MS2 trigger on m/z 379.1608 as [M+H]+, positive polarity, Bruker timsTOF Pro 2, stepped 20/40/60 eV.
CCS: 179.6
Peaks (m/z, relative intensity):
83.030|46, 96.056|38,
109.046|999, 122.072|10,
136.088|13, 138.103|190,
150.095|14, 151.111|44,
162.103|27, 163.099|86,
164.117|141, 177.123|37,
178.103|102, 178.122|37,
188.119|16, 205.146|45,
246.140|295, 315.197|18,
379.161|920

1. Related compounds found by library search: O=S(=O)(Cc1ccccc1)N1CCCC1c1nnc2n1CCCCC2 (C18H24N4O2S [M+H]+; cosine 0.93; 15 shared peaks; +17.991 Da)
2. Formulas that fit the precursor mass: C17H22N4O6 (-1.1 ppm), C18H20F6N2 (+1.2 ppm), C19H29Cl2FO2 (+1.7 ppm), C18H23FN4O2S (+2.5 ppm), C15H27N2O7P (-5.5 ppm); 104 CHNOPSFCl formulas within 10 ppm
3. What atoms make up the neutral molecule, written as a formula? C18H23FN4O2S
4. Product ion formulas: 164.117 C9H14N3+, 109.046 C7H6F+
5. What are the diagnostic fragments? 109.046 = fluorobenzyl
6. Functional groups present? sulfonamide; benzene ring; pyrrolidine; aryl fluoride
7. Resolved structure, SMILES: O=S(=O)(Cc1ccccc1F)N1CCCC1c1nnc2n1CCCCC2
